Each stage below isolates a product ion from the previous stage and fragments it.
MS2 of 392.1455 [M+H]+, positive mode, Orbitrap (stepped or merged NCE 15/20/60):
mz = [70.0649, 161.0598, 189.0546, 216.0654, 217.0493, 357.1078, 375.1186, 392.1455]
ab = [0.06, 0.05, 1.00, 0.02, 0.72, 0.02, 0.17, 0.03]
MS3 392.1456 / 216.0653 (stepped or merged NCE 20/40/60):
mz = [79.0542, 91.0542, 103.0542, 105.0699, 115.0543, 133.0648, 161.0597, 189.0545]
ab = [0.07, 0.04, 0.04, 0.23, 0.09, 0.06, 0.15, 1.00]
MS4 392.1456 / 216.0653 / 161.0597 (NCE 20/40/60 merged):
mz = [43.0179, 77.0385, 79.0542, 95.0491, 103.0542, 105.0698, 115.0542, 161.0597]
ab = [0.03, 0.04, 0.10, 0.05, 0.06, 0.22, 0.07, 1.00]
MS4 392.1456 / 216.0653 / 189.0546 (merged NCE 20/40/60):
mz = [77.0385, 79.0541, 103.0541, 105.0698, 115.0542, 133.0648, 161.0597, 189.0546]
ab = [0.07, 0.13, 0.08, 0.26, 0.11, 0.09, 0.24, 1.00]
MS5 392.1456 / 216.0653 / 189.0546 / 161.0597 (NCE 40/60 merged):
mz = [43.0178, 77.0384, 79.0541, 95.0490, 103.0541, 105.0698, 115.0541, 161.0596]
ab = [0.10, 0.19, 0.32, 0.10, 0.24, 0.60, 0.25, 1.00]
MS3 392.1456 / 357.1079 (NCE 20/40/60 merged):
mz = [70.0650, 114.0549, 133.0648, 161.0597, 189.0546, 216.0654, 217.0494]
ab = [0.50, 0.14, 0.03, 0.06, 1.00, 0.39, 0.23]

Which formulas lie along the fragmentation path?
C18H22N3O7+, minus C6H12N2O4 gives C12H10NO3+, minus C2HNO gives C10H9O2+
C18H22N3O7+, minus C6H12N2O4 gives C12H10NO3+, minus CHN gives C11H9O3+, minus CO gives C10H9O2+
C18H22N3O7+, minus H5NO gives C18H17N2O6+
FORMULA: C18H21N3O7
CLASS: Organic acids and derivatives > Carboxylic acids and derivatives > Amino acids, peptides, and analogues
SMILES: Cc1c(CC(=O)NC(CCCNC(N)=O)C(=O)O)c(=O)oc2cc(O)ccc12
NAME: EiM07-20341
